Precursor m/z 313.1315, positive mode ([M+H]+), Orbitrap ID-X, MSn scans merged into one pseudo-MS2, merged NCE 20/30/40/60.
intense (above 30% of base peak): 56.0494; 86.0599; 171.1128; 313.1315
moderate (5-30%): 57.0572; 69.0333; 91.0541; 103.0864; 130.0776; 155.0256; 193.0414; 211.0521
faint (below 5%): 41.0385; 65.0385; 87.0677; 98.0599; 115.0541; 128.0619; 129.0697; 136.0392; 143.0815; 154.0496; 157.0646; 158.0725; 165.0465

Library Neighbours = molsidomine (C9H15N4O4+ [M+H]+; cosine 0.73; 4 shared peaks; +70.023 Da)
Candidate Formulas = C12H24O7S (-0.2 ppm), C15H21ClN2O3 (+0.5 ppm), C13H17FN4O4 (+2.7 ppm), C10H22Cl2N6O (+3.2 ppm), C9H22ClN6O2P (+3.8 ppm); 19 CHNOPSFCl formulas within 5 ppm
Formula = C15H21ClN2O3
Fragments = 211.0521 C11H12ClO2+; 171.1128 C8H15N2O2+; 103.0864 C4H11N2O+; 86.0599 C4H8NO+; 56.0494 C3H6N+
Groups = amide; benzene ring; morpholine; aryl chloride
Smiles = Cc1cc(Cl)ccc1OCCCC(=O)NN1CCOCC1
